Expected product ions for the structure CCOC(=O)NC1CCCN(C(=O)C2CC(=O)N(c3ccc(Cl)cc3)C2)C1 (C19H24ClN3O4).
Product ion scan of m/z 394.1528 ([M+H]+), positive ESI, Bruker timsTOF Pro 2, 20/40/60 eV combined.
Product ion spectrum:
m/e|Intensity (%)|label
77.0385|3.1|C6H5+
84.0808|16.9|C5H10N+
104.0498|3.5|C7H6N+
105.0579|5.4|C7H7N+
110.9999|2.9|C6H4Cl+
112.0077|2.8|C6H5Cl+
127.0871|5.3|C6H11N2O+
128.0709|8.7|C6H10NO2+
138.0919|3.6|C8H12NO+
140.0266|100.0|C7H7ClN+
165.1025|2.8|C9H13N2O+
166.0864|5.0|C9H12NO2+
181.0975|7.6|C9H13N2O2+
194.0369|4.1|C10H9ClNO+
209.0925|18.6|C10H13N2O3+
255.1344|46.2|C12H19N2O4+
348.1111|42.1|C17H19ClN3O3+
394.1531|27.3|C19H25ClN3O4+
